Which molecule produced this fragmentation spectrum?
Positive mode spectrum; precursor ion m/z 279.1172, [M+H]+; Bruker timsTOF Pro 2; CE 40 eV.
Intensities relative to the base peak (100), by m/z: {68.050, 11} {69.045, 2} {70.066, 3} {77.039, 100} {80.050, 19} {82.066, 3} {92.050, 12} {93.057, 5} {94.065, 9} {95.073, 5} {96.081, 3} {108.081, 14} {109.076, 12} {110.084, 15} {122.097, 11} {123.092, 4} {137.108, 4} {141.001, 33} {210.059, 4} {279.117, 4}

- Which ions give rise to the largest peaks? 141.001 C6H5O2S+; 80.050 C5H6N+; 77.039 C6H5+
- Note: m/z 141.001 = C6H5O2S+
- Mass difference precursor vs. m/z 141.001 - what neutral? C8H14N2
- Assigned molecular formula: C14H18N2O2S
- Sum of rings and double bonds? 7
- What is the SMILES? O=S(=O)(c1ccccc1)N1CCC(N2CC=CC2)C1
